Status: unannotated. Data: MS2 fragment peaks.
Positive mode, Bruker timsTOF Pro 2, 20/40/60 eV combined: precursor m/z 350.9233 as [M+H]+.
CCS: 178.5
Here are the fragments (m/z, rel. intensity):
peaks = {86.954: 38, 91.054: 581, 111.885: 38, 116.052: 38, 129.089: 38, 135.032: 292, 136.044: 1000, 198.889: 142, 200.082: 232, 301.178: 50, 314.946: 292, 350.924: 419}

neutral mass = 349.9154
precursor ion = C11H6Cl2FN2O2S2+
neutral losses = ClH (hydrogen chloride) to 314.946
formula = C11H5Cl2FN2O2S2
rdbe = 9
smiles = N#Cc1cc(F)ccc1NS(=O)(=O)c1cc(Cl)sc1Cl
